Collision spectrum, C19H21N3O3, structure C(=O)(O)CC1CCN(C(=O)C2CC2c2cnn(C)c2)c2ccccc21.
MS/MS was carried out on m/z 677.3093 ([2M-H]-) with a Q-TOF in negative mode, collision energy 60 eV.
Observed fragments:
BEGIN PEAKS
- mz 142.0657 | ab 4
- mz 144.0816 | ab 5
- mz 146.0971 | ab 20
- mz 163.0876 | ab 41
- mz 266.1312 | ab 15
- mz 292.1465 | ab 5
- mz 294.1619 | ab 100
- mz 338.1521 | ab 65
END PEAKS
